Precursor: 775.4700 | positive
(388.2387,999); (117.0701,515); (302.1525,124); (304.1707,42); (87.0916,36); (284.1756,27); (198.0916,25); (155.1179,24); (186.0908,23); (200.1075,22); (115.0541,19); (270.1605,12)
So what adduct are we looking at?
[2M+H]+
Formula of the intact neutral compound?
C25H29N3O
Determine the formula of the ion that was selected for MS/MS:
C50H59N6O2+
Groups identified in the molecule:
amide; tertiary amine; benzene ring; indole; piperazine
Molecular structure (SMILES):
c1cccc2c(CCCC(=O)N3CCN(CC=Cc4ccccc4)CC3)c[nH]c12
Instrument:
Bruker timsTOF Pro 2
CE:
20/40/60 eV combined
CCS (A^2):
287.4
